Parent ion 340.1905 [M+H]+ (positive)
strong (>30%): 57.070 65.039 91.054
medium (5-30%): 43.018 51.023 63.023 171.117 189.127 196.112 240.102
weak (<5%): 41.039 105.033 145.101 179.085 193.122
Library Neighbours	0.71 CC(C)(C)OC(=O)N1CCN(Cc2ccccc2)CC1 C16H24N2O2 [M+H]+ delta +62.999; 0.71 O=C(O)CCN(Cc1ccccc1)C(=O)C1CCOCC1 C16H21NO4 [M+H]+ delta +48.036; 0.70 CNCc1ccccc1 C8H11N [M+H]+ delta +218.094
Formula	C21H25NO3
Precursor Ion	C21H26NO3+
Fragments	91.054 C7H7+; 65.039 C5H5+; 57.070 C4H9+
Smiles	CC(C)(C)C(=O)CC(NC(=O)OCc1ccccc1)c1ccccc1
Instrument	Orbitrap ID-X, MSn scans merged into one pseudo-MS2
Collision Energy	merged NCE 15/20/40/60
